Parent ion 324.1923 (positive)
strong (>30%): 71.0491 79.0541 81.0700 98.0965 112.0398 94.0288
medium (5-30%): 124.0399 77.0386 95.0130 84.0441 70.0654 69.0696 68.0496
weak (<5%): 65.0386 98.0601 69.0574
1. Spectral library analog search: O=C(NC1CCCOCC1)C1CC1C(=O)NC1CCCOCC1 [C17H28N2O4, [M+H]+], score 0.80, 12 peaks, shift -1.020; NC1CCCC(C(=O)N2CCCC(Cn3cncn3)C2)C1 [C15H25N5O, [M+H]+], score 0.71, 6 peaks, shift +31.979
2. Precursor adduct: [M+H]+
3. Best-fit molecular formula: C16H25N3O4
4. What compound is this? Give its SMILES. NC(=O)C1CC1C(=O)NCCC1(CNC(=O)C2CCCO2)CC1
5. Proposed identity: rac-(1R,2S)-N1-[2-(1-{[(oxolan-2-yl)formamido]methyl}cyclopropyl)ethyl]cyclopropane-1,2-dicarboxamide
6. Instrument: Bruker timsTOF Pro 2
7. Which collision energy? 60 eV
8. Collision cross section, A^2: 182.3
